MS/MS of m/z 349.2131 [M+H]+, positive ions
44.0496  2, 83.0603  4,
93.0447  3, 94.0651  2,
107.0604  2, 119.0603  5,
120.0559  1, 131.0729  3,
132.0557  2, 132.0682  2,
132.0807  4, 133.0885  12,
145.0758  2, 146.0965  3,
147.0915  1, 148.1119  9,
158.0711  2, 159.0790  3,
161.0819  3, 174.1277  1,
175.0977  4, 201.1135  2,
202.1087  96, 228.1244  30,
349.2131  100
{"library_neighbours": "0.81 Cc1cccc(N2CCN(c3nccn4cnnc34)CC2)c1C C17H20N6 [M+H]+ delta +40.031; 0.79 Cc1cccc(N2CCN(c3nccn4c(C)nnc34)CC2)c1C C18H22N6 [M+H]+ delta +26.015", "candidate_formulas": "C16H29FN2O5 (-0.7 ppm), C20H24N6 (-1.2 ppm), C19H34ClFS (+1.3 ppm); 13 CHNOPSFCl formulas within 5 ppm", "formula": "C20H24N6", "precursor_ion": "C20H25N6+", "fragments": "228.1244 C12H14N5+, 202.1087 C10H12N5+, 133.0885 C9H11N+", "smiles": "Cc1cnn(-c2cc(N3CCN(c4cccc(C)c4C)CC3)ncn2)c1", "name": "4-[4-(2,3-dimethylphenyl)piperazin-1-yl]-6-(4-methyl-1H-pyrazol-1-yl)pyrimidine", "instrument": "Orbitrap ID-X", "collision_energy": "NCE 20/45/60 merged"}
